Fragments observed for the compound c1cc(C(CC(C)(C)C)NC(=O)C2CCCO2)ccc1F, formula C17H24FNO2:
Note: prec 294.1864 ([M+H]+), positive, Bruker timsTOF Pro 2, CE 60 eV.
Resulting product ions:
71.0495 4
77.0391 5
83.0296 14
103.0547 20
109.0453 100
123.0615 8
Collision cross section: 171.4
